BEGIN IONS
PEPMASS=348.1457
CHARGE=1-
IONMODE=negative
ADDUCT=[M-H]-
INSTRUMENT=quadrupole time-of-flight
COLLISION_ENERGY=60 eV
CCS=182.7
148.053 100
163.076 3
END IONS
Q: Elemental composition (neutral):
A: C18H23NO6
Q: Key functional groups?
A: carboxylic acid, amide, methoxy, benzene ring, morpholine
Q: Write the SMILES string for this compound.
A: CC=Cc1ccc(OCC(=O)N2CCOC(CC(=O)O)C2)c(OC)c1
